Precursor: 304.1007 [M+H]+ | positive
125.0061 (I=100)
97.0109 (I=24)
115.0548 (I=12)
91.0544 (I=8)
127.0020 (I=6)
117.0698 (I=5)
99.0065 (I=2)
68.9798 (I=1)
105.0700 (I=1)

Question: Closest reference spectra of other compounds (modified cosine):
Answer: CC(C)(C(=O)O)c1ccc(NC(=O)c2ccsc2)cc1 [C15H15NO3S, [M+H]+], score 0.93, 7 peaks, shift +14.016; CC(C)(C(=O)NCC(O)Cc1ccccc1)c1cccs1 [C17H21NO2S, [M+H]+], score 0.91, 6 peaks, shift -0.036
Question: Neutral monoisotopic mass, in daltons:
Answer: 303.0929
Question: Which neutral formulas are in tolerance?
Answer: C9H17N7OS2 (-0.6 ppm), C16H17NO3S (+1.7 ppm), C13H15F2NO5 (+5.3 ppm), C14H14FN5S (-6.5 ppm), C7H16F2N5O4P (+8.7 ppm); 45 CHNOPSFCl formulas within 10 ppm
Question: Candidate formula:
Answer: C16H17NO3S
Question: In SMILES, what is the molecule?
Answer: Cc1ccsc1C(=O)NCC(Cc1ccccc1)C(=O)O
Question: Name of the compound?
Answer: 2-benzyl-3-[(3-methylthiophen-2-yl)formamido]propanoic acid
Question: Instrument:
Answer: Bruker timsTOF Pro 2
Question: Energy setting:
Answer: 60 eV
Question: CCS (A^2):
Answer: 164.7
